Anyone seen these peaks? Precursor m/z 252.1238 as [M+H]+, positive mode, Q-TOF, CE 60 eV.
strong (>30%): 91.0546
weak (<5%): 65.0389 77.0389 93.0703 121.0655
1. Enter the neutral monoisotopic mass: 251.1158
2. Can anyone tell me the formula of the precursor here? C13H18NO4+
3. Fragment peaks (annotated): 91.0546 C7H7+
4. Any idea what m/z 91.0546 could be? C7H7+
5. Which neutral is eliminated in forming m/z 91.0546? C6H11NO4
6. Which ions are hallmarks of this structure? 91.0546 = benzyl/tropylium
7. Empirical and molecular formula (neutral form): C13H17NO4
8. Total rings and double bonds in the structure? 6
9. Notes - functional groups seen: ester, amide, methoxy, benzene ring
10. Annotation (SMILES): COC(=O)CCNC(=O)Cc1ccccc1OC
